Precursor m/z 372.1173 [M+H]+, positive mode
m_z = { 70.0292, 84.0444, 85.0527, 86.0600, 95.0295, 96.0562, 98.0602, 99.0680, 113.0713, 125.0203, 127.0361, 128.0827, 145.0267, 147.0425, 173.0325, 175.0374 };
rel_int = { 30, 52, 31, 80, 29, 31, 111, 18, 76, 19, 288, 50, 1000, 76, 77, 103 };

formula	C16H16F3N3O4
smiles	Cc1nc(C2CN(C(=O)COc3cccc(C(F)(F)F)c3)CCO2)no1
instrument	Bruker timsTOF Pro 2
collision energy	60 eV
ccs	179.6
